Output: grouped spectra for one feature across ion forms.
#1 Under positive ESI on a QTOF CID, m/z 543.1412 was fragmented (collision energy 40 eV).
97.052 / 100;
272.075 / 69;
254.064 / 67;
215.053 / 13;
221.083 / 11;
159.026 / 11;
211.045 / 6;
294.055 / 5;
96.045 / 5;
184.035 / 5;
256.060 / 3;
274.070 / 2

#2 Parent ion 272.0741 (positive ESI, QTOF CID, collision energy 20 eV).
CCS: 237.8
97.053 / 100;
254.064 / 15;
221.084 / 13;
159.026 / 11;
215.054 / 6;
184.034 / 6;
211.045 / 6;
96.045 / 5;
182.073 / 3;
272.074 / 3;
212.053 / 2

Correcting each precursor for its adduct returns 271.0670 from 543.1412 as [2M+H]+; 271.0668 from 272.0741 as [M+H]+.
FORMULA	C15H13NO2S
FRAGMENTS	from the [2M+H]+ precursor, 272.075 C15H14NO2S+, 254.064 C15H12NOS+, 97.052 C5H7NO+, 96.045 C5H6NO+
SMILES	Cc1cnc(CS(=O)c2ccc3ccccc3c2)o1
